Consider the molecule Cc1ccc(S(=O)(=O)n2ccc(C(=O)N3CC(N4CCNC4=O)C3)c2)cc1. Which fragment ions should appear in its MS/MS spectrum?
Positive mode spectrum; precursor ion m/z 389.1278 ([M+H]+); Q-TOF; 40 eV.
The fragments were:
70.0294=2 C3H4NO+ / 80.0496=9 C5H6N+ / 82.0654=15 C5H8N+ / 91.0548=100 C7H7+ / 99.0560=77 C4H7N2O+ / 113.0715=21 C5H9N2O+ / 119.0611=4 C7H7N2+ / 125.0716=99 C6H9N2O+ / 126.0554=3 / 143.0824=95 / 155.0171=85 C7H7O2S+ / 157.0123=5 / 248.0376=36 C12H10NO3S+
Ion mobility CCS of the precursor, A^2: 194.5
